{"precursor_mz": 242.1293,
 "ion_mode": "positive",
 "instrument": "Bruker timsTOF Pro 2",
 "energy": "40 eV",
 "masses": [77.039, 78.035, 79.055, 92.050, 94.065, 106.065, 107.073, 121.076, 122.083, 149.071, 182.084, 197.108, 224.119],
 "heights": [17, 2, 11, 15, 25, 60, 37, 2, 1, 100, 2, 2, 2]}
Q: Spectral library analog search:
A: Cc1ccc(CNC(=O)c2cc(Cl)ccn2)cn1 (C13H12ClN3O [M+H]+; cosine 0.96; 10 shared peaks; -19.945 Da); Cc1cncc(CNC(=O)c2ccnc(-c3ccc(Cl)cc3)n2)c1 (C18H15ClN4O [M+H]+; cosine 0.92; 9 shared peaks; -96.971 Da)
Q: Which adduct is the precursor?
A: [M+H]+
Q: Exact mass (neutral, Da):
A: 241.1215
Q: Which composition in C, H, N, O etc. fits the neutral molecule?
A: C14H15N3O
Q: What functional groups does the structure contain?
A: amide, pyridine
Q: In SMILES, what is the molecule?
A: Cc1ccc(CNC(=O)c2cccc(C)n2)cn1
